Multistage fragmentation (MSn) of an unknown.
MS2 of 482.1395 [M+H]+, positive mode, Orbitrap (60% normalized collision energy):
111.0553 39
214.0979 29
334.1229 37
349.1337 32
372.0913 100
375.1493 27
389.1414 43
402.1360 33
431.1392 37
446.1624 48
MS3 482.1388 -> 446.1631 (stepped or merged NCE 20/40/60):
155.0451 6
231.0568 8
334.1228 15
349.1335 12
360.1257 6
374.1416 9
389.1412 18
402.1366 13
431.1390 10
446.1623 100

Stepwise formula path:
C24H22ClFN5O3+ -(ClH)-> C24H21FN5O3+
{"formula": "C24H21ClFN5O3", "class": "Organoheterocyclic compounds > Diazines > Pyrimidines and pyrimidine derivatives", "smiles": "COc1ccc(C(O)c2cc(-c3ncnc4cc(N5CCOCC5)ccc34)c(F)cc2Cl)nn1", "name": "nedisertib"}
